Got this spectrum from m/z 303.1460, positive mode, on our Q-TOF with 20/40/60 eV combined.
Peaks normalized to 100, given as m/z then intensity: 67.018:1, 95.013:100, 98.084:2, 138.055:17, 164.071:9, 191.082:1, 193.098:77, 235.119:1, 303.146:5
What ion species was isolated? [M+H]+. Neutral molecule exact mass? 302.1379. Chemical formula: C15H18N4O3. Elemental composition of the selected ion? C15H19N4O3+. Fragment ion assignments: 193.098 C10H13N2O2+; 164.071 C9H10NO2+; 138.055 C7H8NO2+; 95.013 C5H3O2+. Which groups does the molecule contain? amide; tertiary amine; piperazine; furan. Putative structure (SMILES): O=C(c1ccoc1)N1CCN(Cc2noc(C3CC3)n2)CC1.
